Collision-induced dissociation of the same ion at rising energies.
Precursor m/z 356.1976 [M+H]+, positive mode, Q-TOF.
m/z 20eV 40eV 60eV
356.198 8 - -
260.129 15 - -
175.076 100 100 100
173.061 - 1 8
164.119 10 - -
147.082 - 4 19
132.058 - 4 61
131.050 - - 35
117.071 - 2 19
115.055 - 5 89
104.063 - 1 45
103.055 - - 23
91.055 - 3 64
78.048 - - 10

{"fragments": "260.129 C15H18NO3+; 175.076 C11H11O2+; 147.082 C10H11O+; 132.058 C7H6N3+; 131.050 C9H7O+; 117.071 C9H9+; 115.055 C9H7+; 104.063 C8H8+", "formula": "C20H25N3O3", "smiles": "COc1ccc(C(=O)NC2CCOC2c2cnn(C)c2C)cc1C1CC1", "name": "3-cyclopropyl-N-[(2R,3S)-2-(1,5-dimethyl-1H-pyrazol-4-yl)oxolan-3-yl]-4-methoxybenzamide"}
